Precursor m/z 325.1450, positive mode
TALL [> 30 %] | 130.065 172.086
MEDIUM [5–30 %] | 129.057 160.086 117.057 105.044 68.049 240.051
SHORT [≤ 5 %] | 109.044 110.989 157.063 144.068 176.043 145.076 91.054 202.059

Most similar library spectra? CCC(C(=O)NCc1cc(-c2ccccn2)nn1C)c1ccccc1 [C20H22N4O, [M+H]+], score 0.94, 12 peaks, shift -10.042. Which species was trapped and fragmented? [M+H]+. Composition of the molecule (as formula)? C18H17FN4O. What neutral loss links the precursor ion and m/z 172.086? C8H8FNO. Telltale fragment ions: 109.044 = fluorobenzyl. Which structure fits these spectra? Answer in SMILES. Cn1nc(-c2ccccn2)cc1CNC(=O)Cc1ccc(F)cc1. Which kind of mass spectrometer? Orbitrap ID-X. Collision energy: 60% (normalized).
